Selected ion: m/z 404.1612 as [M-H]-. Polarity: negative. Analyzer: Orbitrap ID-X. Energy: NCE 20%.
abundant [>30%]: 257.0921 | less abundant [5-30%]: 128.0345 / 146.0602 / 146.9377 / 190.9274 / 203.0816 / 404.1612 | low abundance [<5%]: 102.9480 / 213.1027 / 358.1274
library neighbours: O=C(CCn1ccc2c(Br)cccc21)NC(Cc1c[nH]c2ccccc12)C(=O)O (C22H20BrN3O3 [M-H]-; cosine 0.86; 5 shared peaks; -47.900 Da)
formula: C23H23N3O4
fragments: 257.0921 C14H13N2O3-; 213.1027 C13H13N2O-; 203.0816 C11H11N2O2-; 146.0602 C9H8NO-; 128.0345 C5H6NO3-
smiles: COc1ccc2c(ccn2CCC(=O)NC(Cc2c[nH]c3ccccc23)C(=O)O)c1
